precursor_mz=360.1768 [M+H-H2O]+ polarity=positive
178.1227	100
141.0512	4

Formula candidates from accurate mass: C21H25F2NO3 (-0.4 ppm), C17H24FN7S (+0.8 ppm), C13H27ClF3N5O2 (-1.2 ppm), C14H30F3N3OS2 (+4.9 ppm); 30 CHNOPSFCl formulas within 5 ppm
Give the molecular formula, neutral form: C21H25F2NO3
Structure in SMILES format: c1(F)cc(F)ccc1C(C)CC(=O)NCC(O)c1ccc(OC(C)C)cc1
Instrument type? Orbitrap ID-X
Collision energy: NCE 20%
